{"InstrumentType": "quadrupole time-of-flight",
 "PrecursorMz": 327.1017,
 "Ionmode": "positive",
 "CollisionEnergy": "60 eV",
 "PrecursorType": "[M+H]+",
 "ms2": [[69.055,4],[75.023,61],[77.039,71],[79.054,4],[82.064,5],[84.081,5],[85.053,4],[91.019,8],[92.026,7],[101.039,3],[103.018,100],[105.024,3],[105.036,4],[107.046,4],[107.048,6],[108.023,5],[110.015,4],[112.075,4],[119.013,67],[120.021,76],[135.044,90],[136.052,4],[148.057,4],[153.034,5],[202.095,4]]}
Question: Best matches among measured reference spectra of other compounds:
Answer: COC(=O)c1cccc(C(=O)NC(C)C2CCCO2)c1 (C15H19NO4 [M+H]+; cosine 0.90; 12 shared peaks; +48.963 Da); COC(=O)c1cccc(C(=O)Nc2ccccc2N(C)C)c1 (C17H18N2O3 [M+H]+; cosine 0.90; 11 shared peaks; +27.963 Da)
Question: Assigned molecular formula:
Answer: C14H18N2O5S
Question: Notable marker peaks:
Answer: 84.081 = tetrahydropyridinium (piperidine type), 77.039 = phenyl
Question: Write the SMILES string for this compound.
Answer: COC(=O)c1ccc(S(=O)(=O)N2CCCC(C(N)=O)C2)cc1
